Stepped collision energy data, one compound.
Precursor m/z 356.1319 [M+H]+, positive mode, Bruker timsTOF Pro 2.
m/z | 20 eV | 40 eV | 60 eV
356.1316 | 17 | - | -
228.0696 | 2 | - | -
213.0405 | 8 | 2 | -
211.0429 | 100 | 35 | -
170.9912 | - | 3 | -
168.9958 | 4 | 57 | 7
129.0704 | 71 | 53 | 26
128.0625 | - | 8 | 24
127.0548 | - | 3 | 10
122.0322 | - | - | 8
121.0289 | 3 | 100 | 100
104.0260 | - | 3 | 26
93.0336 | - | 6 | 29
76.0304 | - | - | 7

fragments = 211.0429 C10H11O3S+; 168.9958 C7H5O3S+; 129.0704 C10H9+; 128.0625 C10H8+; 127.0548 C10H7+; 104.0260 C7H4O+
formula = C20H21NO3S
smiles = c12ccccc1C1C(C2)C1NC(=O)c1ccc(S(=O)(=O)C(C)C)cc1
